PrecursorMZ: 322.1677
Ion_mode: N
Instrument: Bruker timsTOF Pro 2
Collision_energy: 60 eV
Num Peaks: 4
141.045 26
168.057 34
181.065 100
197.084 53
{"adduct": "[M-H]-", "neutral_mass": "323.1746", "formula": "C18H21N5O", "precursor_ion": "C18H20N5O-", "fragments": "197.084 C11H9N4-; 168.057 C10H6N3-; 141.045 C9H5N2-", "groups": "nitrile, urea, benzene ring, imidazole", "smiles": "N#Cc1cccc(-c2c[nH]c(CNC(=O)NC3CCCCC3)n2)c1"}
